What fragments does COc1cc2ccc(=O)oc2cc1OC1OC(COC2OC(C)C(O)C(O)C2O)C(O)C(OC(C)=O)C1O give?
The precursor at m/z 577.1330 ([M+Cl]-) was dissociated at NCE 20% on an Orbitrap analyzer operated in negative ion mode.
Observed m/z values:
5–30 %: 158.9779. > 30 %: 261.1334 [C12H21O6-]; 191.0343 [C10H7O4-].
